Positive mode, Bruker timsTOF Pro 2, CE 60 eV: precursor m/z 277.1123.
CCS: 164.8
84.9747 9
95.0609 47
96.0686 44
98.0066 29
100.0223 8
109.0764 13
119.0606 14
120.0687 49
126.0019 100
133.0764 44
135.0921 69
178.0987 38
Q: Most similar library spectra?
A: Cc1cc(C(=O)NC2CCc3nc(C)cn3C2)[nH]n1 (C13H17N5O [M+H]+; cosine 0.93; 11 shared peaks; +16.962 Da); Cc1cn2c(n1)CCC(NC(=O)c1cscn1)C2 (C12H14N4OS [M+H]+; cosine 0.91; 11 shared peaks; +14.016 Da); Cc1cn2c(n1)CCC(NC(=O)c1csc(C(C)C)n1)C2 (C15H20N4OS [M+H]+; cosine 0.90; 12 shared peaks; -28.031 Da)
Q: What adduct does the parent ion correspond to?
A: [M+H]+
Q: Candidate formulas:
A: C13H16N4OS (+2.0 ppm), C12H18ClFN2O2 (+3.4 ppm), C7H18F2N4O3S (-6.3 ppm), C8H16F4N4S (+6.7 ppm); 24 CHNOPSFCl formulas within 10 ppm
Q: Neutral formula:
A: C13H16N4OS
Q: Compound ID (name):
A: 2-methyl-N-{2-methyl-5H,6H,7H,8H-imidazo[1,2-a]pyridin-6-yl}-1,3-thiazole-4-carboxamide
Q: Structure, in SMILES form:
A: Cc1cn2c(n1)CCC(NC(=O)c1csc(C)n1)C2
